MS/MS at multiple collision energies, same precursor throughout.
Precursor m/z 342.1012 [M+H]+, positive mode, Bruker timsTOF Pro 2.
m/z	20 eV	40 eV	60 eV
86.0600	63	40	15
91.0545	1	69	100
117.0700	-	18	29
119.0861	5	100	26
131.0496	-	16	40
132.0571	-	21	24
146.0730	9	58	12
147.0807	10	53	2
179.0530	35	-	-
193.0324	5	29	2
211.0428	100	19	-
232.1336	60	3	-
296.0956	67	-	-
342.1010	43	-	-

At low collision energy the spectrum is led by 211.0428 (C10H11O3S+); at high energy, 91.0545 (C7H7+) takes over.
Determine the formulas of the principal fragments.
296.0956 C14H18NO4S+, 211.0428 C10H11O3S+, 193.0324 C10H9O2S+, 179.0530 C10H11OS+, 147.0807 C10H11O+, 146.0730 C10H10O+, 132.0571 C9H8O+, 131.0496 C9H7O+
Molecular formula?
C15H19NO6S
Library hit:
4-[(2,2-dimethyl-2,3-dihydro-1-benzofuran-7-yl)sulfonyl]morpholine-2-carboxylic acid
Proposed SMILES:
CC1(C)Cc2cccc(S(=O)(=O)N3CCOC(C(=O)O)C3)c2O1
